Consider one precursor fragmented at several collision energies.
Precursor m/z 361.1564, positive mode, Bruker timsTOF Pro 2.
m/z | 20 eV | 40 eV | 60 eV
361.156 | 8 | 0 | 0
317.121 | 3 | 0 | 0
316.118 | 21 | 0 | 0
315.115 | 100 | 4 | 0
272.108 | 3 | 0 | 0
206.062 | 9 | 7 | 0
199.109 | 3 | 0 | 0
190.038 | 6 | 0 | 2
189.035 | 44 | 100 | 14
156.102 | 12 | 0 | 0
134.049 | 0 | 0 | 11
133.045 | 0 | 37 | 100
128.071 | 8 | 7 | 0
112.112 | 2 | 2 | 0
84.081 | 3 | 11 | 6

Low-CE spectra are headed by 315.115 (C17H16FN2O3+); high-CE spectra are headed by 133.045 (C9H6F+).
Adduct	[M+H]+
Fragments	315.115 C17H16FN2O3+, 189.035 C11H6FO2+, 156.102 C8H14NO2+, 133.045 C9H6F+, 84.081 C5H10N+
Formula	C19H21FN2O4
Smiles	N(C(=O)c1ccc(-c2ccc(F)cc2)o1)C1CCN(C(=O)OCC)CC1
